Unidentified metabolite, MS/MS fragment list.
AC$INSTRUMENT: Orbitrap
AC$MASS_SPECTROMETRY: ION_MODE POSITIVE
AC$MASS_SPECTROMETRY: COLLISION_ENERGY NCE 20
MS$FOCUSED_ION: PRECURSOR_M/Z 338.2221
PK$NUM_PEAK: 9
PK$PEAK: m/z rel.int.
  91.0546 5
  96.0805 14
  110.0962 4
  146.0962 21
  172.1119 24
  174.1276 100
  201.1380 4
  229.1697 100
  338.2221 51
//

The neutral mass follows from [M+H]+ as 338.2221 - 1.0073 = 337.2148 Da.
formula_candidates=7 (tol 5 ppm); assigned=C21H27N3O; error=-1.7 ppm; rdbe=10
Sub-formulas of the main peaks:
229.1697 C15H21N2+, loss of C6H7NO
201.1380 C13H17N2+, loss of C8H11NO
174.1276 C12H16N+, loss of C9H12N2O
172.1119 C12H14N+, loss of C9H14N2O
146.0962 C10H12N+, loss of C11H16N2O
96.0805 C6H10N+, loss of C15H18N2O
91.0546 C7H7+, loss of C14H21N3O; benzyl/tropylium
Here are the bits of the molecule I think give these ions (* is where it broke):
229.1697 *C1CN(C2CCN(Cc3ccccc3)CC2)C1
174.1276 *C1CCN(Cc2ccccc2)CC1
172.1119 *C1CCN(Cc2ccccc2)CC1
96.0805 *CN1CCC(*)CC1
These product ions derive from Cc1cc(OC2CN(C3CCN(Cc4ccccc4)CC3)C2)ccn1, molecular formula C21H27N3O.
